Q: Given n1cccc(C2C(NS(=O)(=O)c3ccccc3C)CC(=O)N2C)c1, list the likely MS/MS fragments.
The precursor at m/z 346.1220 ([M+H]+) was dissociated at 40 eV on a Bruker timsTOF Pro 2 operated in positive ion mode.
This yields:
mass/charge;I(rel);annotation
91.055;1.00;C7H7+
93.058;0.05;C6H7N+
117.058;0.10;C8H7N+
118.066;0.23;C8H8N+
119.061;0.08;C7H7N2+
121.077;0.17;C7H9N2+
131.061;0.05;C8H7N2+
132.068;0.06;C8H8N2+
133.077;0.15;C8H9N2+
134.084;0.04;C8H10N2+
147.093;0.07;C9H11N2+
160.063;0.07;C9H8N2O+
161.072;0.06;C9H9N2O+
175.088;0.47;C10H11N2O+
190.098;0.31;C10H12N3O+
346.122;0.04;C17H20N3O3S+
